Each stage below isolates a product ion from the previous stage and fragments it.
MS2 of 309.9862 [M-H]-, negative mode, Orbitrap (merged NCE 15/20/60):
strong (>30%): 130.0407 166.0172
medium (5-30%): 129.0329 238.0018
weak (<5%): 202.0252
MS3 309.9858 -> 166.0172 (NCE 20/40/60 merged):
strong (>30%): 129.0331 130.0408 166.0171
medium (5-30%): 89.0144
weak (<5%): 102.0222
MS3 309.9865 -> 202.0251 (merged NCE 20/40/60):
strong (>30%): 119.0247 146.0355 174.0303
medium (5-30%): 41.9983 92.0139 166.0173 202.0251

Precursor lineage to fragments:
C11H5ClN3O6- -(C4O6)-> C7H5ClN3-
C11H5ClN3O6- -(C2HClO3)-> C9H4N3O3-
FORMULA: C11H6ClN3O6
CLASS: Carboxylic acids and derivatives / Amino acids, peptides, and analogues
SMILES: N#Cc1cc(NC(=O)C(=O)O)c(Cl)c(NC(=O)C(=O)O)c1
NAME: Lodoxamide
